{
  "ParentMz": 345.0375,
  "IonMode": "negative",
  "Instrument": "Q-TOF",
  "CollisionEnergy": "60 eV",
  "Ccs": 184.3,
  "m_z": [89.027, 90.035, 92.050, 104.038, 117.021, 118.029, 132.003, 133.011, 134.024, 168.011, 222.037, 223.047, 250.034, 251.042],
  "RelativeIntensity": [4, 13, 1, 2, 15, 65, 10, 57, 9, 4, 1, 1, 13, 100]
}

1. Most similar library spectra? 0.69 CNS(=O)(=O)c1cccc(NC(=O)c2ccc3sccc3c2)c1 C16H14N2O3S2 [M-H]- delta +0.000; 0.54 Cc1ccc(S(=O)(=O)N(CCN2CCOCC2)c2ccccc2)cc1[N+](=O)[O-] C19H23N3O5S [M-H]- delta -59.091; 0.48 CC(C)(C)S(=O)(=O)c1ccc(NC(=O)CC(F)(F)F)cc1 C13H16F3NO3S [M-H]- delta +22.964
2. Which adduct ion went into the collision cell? [M-H]-
3. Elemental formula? C16H14N2O3S2
4. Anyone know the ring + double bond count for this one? 11
5. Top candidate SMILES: c1c(C(=O)Nc2ccc(S(=O)(=O)NC)cc2)ccc2sccc12
6. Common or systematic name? N-[4-(methylsulfamoyl)phenyl]-1-benzothiophene-5-carboxamide
